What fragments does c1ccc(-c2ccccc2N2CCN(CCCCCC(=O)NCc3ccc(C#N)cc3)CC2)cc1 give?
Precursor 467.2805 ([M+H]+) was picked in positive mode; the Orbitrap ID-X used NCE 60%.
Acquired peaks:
69.0699 / 6
71.0855 / 3
112.1121 / 3
116.0495 / 100
140.1071 / 7
179.0858 / 6
180.0810 / 8
181.0888 / 15
194.0966 / 12
196.1122 / 24
229.1340 / 9
236.1312 / 12
